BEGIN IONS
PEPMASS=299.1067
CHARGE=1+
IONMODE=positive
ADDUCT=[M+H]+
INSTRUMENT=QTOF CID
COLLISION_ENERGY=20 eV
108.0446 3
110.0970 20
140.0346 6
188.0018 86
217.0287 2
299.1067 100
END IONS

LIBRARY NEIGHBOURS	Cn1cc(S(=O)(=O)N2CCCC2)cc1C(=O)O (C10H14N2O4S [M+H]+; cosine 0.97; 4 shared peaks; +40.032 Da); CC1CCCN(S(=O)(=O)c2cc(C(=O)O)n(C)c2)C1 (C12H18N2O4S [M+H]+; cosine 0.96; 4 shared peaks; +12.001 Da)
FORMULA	C13H18N2O4S
FRAGMENTS	188.0018 C6H6NO4S+; 110.0970 C7H12N+
SMILES	Cn1cc(S(=O)(=O)N2CC3CCCC3C2)cc1C(=O)O
NAME	1-methyl-4-{octahydrocyclopenta[c]pyrrole-2-sulfonyl}-1H-pyrrole-2-carboxylic acid
